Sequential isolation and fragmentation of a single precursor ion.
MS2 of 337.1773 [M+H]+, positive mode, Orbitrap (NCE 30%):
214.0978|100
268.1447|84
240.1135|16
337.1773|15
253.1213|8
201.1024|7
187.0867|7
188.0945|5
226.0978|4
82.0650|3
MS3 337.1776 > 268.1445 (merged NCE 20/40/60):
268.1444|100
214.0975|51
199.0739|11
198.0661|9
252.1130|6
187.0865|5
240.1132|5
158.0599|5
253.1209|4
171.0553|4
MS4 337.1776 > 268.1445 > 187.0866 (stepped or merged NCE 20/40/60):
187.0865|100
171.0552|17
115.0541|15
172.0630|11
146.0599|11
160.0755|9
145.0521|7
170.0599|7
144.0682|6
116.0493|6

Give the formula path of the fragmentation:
C18H21N6O+ -(C2H3N3)-> C16H18N3O+ -(C5H7N)-> C11H11N2O+
1. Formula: C18H20N6O
2. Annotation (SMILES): COc1ccccc1-c1ccc(N2CCC(n3ccnn3)CC2)nn1
